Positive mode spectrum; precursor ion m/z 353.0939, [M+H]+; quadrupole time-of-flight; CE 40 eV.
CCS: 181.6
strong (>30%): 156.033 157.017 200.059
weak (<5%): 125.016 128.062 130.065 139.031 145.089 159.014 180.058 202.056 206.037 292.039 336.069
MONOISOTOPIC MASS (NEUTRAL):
352.0858
Deduce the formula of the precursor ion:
C16H19Cl2N4O+
Main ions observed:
200.059 C8H11ClN3O+; 157.017 C6H6ClN2O+; 156.033 C6H7ClN3+
m/z 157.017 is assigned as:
C6H6ClN2O+
Fragment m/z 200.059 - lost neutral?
C8H8ClN
What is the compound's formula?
C16H18Cl2N4O
What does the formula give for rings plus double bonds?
9
What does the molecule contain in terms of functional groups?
amide; secondary amine; benzene ring; piperazine; pyrazole; aryl chloride
Structure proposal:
c1(C)c(Cl)c(C(=O)N2CCNCC2c2cccc(Cl)c2)nn1C
